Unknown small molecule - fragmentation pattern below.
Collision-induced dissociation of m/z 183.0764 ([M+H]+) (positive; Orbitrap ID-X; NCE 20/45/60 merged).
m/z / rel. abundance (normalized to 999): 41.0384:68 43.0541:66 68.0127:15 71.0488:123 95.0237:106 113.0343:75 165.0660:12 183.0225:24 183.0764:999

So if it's [M+H]+, the molecule itself is 183.0764 - 1.0073 = 182.0691 Da.
A 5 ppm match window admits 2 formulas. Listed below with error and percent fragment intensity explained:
C8H10N2O3 -0.1 ppm, 100%
C6H12F2N2S +1.1 ppm, 29%
No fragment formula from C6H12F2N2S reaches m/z 71.0488, yet C8H10N2O3 explains it as C4H7O+.
Given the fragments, C8H10N2O3 is the most plausible formula (-0.1 ppm; RDBE 5).
Going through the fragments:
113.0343 C4H5N2O2+, loss of C4H6O
95.0237 C4H3N2O+, loss of C4H8O2
71.0488 C4H7O+, loss of C4H4N2O2
43.0541 C3H7+, loss of C5H4N2O3
41.0384 C3H5+, loss of C5H6N2O3
Rough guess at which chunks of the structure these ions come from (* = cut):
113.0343 *n1cnc(C(=O)O)c1
95.0237 *C(=O)c1cn(*)cn1
71.0488 *C1CCOC1
The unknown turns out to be 1-(Oxolan-3-yl)-1H-imidazole-4-carboxylic acid; its formula is C8H10N2O3 and its SMILES is O=C(O)c1cn(C2CCOC2)cn1.
